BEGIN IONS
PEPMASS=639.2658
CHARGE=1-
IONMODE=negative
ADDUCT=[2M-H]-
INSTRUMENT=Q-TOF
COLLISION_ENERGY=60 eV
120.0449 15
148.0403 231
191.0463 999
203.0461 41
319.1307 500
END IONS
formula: C16H20N2O5
smiles: CCC(CC)(CNC(=O)c1ccc2c(c1)OCC(=O)N2)C(=O)O
